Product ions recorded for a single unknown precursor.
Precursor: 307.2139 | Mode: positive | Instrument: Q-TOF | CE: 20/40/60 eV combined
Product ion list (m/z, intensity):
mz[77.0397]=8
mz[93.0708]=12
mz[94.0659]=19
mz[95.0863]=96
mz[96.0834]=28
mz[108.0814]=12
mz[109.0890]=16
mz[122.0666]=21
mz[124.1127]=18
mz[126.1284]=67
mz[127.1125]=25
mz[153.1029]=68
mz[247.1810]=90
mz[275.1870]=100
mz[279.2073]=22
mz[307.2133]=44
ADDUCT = [M+H]+
NEUTRAL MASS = 306.2056
NEUTRAL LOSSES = CH4O (methanol) to 275.1870
FORMULA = C16H26N4O2
RDBE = 6
SMILES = COC1(C)CC(N(C)C(=O)C2CCc3[nH]nnc3C2)C1(C)C
